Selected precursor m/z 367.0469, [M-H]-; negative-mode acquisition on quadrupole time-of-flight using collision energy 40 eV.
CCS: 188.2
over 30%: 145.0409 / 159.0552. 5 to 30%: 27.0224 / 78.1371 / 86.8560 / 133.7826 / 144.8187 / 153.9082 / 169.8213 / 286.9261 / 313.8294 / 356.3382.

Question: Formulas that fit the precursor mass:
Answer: C15H11F3N4O2S (-3.5 ppm), C9H10F6N4O5 (-3.7 ppm), C16H12N6OS2 (+7.5 ppm); 177 CHNOPSFCl formulas within 10 ppm
Question: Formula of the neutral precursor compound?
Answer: C15H11F3N4O2S
Question: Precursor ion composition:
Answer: C15H10F3N4O2S-
Question: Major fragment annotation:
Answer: 159.0552 C9H7N2O-; 145.0409 C8H5N2O-; 27.0224 C2H3-
Question: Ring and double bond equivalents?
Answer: 11
Question: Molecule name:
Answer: 2-(2-oxo-1,2-dihydroquinoxalin-1-yl)-N-{[4-(trifluoromethyl)-1,3-thiazol-2-yl]methyl}acetamide
Question: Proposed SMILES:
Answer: O=C(Cn1c(=O)cnc2ccccc21)NCc1nc(C(F)(F)F)cs1
